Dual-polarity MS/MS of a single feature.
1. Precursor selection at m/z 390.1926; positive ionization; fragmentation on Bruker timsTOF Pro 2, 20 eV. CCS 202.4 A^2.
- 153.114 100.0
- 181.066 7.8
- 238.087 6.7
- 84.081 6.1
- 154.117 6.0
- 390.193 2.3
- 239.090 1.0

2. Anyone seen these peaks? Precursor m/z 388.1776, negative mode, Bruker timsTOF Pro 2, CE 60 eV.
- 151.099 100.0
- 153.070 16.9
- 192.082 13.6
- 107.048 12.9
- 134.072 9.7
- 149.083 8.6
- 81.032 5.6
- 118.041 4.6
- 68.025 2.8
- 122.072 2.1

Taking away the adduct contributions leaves 389.1853 from 390.1926 as [M+H]+; 389.1849 from 388.1776 as [M-H]-.
Empirical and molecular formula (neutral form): C22H23N5O2. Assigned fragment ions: from the [M+H]+ precursor, 238.087 C15H12NO2+; 181.066 C13H9O+; 153.114 C7H13N4+; 84.081 C5H10N+. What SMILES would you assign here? O=C(NCC(=O)N1CCCCC1c1nc[nH]n1)c1ccc(-c2ccccc2)cc1.
